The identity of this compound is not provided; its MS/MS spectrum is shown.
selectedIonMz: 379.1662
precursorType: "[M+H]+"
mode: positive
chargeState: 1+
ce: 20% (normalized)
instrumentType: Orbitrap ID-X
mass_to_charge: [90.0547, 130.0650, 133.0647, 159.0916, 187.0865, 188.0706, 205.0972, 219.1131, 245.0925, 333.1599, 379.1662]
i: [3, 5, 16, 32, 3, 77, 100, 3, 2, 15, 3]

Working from [M+H]+: M = 379.1662 - 1.0073 = 378.1589 Da.
At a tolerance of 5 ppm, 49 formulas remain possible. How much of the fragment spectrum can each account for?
C19H23FN2O5 -0.5 ppm, 100%
C15H22N8O2S +0.7 ppm, 100%
C10H25F2N6O5P -0.8 ppm, 79%
C22H22N2O4 +2.6 ppm, 100%
Parsimony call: C22H22N2O4 (+2.6 ppm, RDBE 13) beats C19H23FN2O5, which covers the fragments equally but needs more heteroatom kinds.
Reading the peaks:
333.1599 C21H21N2O2+, loss of formic acid (or H2O + CO) (CH2O2)
205.0972 C11H13N2O2+, loss of C11H10O2
188.0706 C11H10NO2+, loss of C11H13NO2
187.0865 C11H11N2O+, loss of C11H12O3
159.0916 C10H11N2+, loss of C12H12O4; tryptophan immonium
133.0647 C9H9O+, loss of C13H14N2O3
130.0650 C9H8N+, loss of C13H15NO4; indolylmethyl (quinolinium)
90.0547 C3H8NO2+, loss of C19H15NO2
Parts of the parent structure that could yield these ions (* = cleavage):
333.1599 *C(Cc1c[nH]c2ccccc12)NC(=O)CCc1ccc2c(c1)CCO2
205.0972 *NC(Cc1c[nH]c2ccccc12)C(=O)O
188.0706 *C(Cc1c[nH]c2ccccc12)C(=O)O
159.0916 *NC(*)Cc1c[nH]c2ccccc12
The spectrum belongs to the C22H22N2O4 compound O=C(CCc1ccc2c(c1)CCO2)NC(Cc1c[nH]c2ccccc12)C(=O)O.
Compound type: Organic acids and derivatives > Carboxylic acids and derivatives
